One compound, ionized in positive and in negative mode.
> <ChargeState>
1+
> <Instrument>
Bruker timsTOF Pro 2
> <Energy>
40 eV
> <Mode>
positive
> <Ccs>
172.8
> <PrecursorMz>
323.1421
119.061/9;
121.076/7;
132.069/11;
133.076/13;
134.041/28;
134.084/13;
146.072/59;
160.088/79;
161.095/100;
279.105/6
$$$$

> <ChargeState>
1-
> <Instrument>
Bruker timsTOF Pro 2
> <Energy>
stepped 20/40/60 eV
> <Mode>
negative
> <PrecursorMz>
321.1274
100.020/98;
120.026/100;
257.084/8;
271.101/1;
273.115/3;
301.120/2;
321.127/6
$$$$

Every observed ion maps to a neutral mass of 322.1348 from 323.1421 as [M+H]+, 322.1347 from 321.1274 as [M-H]-.
{"formula": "C17H15FN6", "fragments": "from the [M+H]+ precursor, 279.105 C16H12FN4+; 134.041 C8H5FN+; 133.076 C8H9N2+", "smiles": "Cc1ccc(NCc2cc(C#N)ccc2F)cc1-n1nnnc1C"}
